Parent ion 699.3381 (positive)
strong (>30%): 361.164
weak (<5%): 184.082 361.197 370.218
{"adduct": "[2M+Na]+", "formula": "C19H22N4O2", "precursor_ion": "C38H44N8NaO4+", "instrument": "Bruker timsTOF Pro 2", "collision_energy": "20 eV", "ccs": "260.1"}
